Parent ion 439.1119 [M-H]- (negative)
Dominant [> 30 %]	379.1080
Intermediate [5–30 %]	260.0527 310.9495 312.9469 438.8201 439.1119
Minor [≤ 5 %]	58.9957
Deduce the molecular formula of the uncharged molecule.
C18H24N4O5S2
Annotate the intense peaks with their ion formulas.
379.1080 C16H19N4O5S-; 260.0527 C9H14N3O2S2-; 58.9957 C2H3S-
double_bond_equivalents:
9
Which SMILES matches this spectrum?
CCn1cc(C(=O)Nc2cc(OC)cc(OC)c2)c(S(=O)(=O)N2CCSCC2)n1
Library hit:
N-(3,5-DIMETHOXYPHENYL)-1-ETHYL-3-(THIOMORPHOLINE-4-SULFONYL)-1H-PYRAZOLE-4-CARBOXAMIDE
MS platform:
Orbitrap ID-X
CE:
NCE 20
